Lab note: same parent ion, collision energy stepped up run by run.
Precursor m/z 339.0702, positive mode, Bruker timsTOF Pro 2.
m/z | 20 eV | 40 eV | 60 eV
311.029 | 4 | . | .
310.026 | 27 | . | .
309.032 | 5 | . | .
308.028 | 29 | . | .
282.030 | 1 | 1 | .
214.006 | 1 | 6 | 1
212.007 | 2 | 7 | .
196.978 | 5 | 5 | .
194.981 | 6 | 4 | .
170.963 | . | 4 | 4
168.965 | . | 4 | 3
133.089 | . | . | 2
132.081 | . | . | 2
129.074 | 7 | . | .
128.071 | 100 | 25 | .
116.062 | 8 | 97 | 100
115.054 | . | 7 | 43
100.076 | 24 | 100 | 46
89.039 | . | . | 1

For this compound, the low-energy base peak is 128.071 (C6H10NO2+) and the high-energy base peak is 116.062 (C9H8+).
Which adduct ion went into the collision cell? [M+H]+
What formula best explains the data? C15H19BrN2O2
Give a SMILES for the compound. c1cc(Br)ccc1C1CC1NC(=O)CCCC(=O)NC
